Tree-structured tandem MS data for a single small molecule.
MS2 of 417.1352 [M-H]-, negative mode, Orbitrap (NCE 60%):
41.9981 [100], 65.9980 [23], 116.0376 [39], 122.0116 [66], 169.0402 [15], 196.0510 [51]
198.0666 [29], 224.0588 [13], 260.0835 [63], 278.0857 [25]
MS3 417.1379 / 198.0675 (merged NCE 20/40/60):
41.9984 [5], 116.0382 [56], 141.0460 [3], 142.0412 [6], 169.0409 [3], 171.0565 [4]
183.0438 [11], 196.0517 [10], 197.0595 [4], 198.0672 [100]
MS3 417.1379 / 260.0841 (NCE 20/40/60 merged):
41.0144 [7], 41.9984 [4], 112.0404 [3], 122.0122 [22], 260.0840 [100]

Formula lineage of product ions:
C23H18FN4O3-, minus C12H10FNO2 gives C11H8N3O-
C23H18FN4O3-, minus C10H7NO gives C13H11FN3O2-
{"formula": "C23H19FN4O3", "smiles": "C#CCNC(=O)c1cccc(-c2noc(C3CC(=O)N(C)C3c3ccc(F)cc3)n2)c1"}
